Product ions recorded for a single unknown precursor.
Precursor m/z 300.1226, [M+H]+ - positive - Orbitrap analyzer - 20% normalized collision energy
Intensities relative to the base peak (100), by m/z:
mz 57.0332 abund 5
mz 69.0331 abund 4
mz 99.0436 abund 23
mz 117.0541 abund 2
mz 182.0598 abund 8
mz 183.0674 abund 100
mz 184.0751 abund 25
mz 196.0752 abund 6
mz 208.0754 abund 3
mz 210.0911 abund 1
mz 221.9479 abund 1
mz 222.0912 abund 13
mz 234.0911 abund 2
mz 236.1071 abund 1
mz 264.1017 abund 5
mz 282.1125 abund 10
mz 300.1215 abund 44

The [M+H]+ assignment implies a neutral mass of 300.1226 - 1.0073 = 299.1153 Da.
Note: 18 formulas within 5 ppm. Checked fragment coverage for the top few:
C9H21N3O6S +0.7 ppm, 94%
C17H17NO4 -1.5 ppm, 96%
C8H19FN5O4P -1.8 ppm, 52%
C11H18N5O3P +2.0 ppm, 91%
C10H14FN7O3 +3.7 ppm, 91%
With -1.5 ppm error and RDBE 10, C17H17NO4 fits the fragments better than the alternatives.
Breaking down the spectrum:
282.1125 C17H16NO3+, loss of water (H2O)
222.0912 C15H12NO+, loss of C2H6O3
184.0751 C12H10NO+, loss of C5H8O3
183.0674 C12H9NO+, loss of C5H9O3
99.0436 C5H7O2+, loss of C12H11NO2
In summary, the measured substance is OC1COCC(N2c3ccccc3Oc3ccccc32)C1O, of composition C17H17NO4.
